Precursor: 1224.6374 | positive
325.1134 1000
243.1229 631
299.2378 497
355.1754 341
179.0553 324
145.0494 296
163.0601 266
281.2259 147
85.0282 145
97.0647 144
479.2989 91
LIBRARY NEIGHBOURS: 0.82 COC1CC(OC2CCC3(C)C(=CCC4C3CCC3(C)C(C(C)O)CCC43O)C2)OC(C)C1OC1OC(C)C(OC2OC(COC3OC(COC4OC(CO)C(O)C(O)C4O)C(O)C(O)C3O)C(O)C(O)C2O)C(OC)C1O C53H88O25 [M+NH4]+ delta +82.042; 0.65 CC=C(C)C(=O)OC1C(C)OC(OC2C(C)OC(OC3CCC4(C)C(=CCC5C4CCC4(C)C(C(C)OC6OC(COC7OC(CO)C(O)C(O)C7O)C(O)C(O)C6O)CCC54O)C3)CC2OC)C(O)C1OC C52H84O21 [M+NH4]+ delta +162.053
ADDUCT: [M+NH4]+
NEUTRAL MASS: 1206.6033
FORMULA: C58H94O26
FRAGMENTS: 355.1754 C18H27O7+, 325.1134 C12H21O10+, 243.1229 C12H19O5+, 179.0553 C6H11O6+, 163.0601 C6H11O5+, 145.0494 C6H9O4+, 97.0647 C6H9O+, 85.0282 C4H5O2+
CLASS: Lipids and lipid-like molecules > Steroids and steroid derivatives > Steroidal glycosides
NP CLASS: Terpenoids > Steroids
SMILES: CC=C(C)C(=O)OC1C(C)OC(OC2C(C)OC(OC3CCC4(C)C(=CCC5C4CCC4(C)C(C(C)OC6OC(COC7OC(COC8OC(CO)C(O)C(O)C8O)C(O)C(O)C7O)C(O)C(O)C6O)CCC54O)C3)CC2OC)C(O)C1OC
NAME: Hoodigoside L
MAIN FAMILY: Apocynaceae
INSTRUMENT: Orbitrap ID-X
COLLISION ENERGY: NCE 20
